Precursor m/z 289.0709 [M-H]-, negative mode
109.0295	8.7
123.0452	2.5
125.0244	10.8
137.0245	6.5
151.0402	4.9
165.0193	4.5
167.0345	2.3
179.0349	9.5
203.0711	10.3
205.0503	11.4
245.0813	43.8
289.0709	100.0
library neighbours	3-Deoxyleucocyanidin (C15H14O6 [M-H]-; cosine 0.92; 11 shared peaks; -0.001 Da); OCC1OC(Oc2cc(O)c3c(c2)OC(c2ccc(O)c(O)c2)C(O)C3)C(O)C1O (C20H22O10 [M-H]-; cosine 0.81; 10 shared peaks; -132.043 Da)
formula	C15H14O6
fragments	245.0813 C14H13O4-; 203.0711 C12H11O3-; 125.0244 C6H5O3-
class	Flavans
np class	Shikimates and Phenylpropanoids; Flavonoids
smiles	c1c(O)cc2c(c1O)CC(O)C(c1ccc(O)c(O)c1)O2
reported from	Camellia sinensis, Vitis vinifera, Malus pumila and 507 more
instrument	Orbitrap ID-X
collision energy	NCE 20%
